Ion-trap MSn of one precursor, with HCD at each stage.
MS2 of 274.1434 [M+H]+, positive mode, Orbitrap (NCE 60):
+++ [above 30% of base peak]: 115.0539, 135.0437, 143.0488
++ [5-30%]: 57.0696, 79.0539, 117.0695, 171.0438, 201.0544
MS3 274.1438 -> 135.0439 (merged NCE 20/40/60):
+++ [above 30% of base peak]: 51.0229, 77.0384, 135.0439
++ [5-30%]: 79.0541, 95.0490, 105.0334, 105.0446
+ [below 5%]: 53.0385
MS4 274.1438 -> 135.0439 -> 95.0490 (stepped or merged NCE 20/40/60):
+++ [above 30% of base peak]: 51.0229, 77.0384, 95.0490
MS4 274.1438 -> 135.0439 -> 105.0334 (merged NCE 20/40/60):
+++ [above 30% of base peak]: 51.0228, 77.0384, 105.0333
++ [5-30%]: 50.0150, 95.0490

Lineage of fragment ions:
C16H20NO3+ -(C8H13NO)-> C8H7O2+ -(C2O)-> C6H7O+
C16H20NO3+ -(C8H13NO)-> C8H7O2+ -(CH2O)-> C7H5O+
Formula: C16H19NO3
Smiles: CC(C)CNC(=O)C=CC=Cc1ccc2c(c1)OCO2
Name: Piperlonguminine
